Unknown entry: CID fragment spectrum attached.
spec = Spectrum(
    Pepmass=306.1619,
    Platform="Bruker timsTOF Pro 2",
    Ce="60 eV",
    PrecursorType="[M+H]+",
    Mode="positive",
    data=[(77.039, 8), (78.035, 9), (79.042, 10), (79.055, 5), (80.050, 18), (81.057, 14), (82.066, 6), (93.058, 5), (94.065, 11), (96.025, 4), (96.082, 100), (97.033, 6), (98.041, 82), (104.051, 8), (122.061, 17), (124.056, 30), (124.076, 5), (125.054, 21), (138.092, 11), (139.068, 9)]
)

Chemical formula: C16H20FN3O2
Give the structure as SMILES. Cc1noc(C)c1C(C)(C)C(=O)NC(C)c1ccncc1F
